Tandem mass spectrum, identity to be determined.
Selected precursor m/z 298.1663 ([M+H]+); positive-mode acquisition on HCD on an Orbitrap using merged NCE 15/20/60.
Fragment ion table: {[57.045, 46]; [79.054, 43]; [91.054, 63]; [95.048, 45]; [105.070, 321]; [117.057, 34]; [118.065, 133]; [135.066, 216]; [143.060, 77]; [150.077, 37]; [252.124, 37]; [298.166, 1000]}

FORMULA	C16H19N5O
SMILES	CCOCc1ccccc1CNc1ccc2nc(C)nn2n1
